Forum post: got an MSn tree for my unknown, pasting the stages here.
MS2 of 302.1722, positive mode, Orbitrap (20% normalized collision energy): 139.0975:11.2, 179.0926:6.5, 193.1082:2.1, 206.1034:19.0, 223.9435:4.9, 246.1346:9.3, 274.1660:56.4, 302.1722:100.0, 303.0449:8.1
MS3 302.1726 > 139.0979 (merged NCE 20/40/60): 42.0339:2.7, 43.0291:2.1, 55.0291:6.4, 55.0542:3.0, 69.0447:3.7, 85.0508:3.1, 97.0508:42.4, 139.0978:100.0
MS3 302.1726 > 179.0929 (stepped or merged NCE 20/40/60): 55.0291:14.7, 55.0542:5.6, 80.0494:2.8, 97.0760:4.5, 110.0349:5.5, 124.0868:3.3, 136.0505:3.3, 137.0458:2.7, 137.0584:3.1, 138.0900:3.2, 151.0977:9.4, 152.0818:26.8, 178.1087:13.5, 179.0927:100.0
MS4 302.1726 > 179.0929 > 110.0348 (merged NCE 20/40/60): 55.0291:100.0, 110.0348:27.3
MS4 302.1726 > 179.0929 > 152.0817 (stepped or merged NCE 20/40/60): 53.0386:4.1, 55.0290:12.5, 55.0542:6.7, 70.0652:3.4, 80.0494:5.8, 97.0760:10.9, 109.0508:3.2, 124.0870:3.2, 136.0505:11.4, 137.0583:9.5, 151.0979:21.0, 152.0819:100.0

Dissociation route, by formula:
C14H20N7O+ -(C8H9N3O)-> C6H11N4+
C14H20N7O+ -(C6H9N3)-> C8H11N4O+ -(C4H7N)-> C4H4N3O+
C14H20N7O+ -(C6H9N3)-> C8H11N4O+ -(CHN)-> C7H10N3O+
ADDUCT: [M+H]+
FORMULA: C14H19N7O
SMILES: CC1CN(C(=O)c2cn(CC3CCC3)nn2)c2ncnn2C1
